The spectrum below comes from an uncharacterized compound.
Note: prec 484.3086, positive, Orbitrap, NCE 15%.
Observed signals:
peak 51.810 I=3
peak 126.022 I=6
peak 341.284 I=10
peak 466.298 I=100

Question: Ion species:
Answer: [M+H]+
Question: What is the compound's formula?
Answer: C26H45NO5S
Question: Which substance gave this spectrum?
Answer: Taurolithocholic acid
Question: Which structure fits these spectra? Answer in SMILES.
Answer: CC(CCC(=O)NCCS(=O)(=O)O)C1CCC2C3CCC4CC(O)CCC4(C)C3CCC12C
